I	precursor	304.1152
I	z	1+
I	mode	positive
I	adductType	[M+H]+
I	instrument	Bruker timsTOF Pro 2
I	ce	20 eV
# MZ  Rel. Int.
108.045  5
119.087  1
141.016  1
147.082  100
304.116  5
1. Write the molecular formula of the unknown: C17H15F2NO2
2. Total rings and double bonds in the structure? 10
3. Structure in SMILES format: O=C(NCCc1ccc2c(c1)CCO2)c1cccc(F)c1F
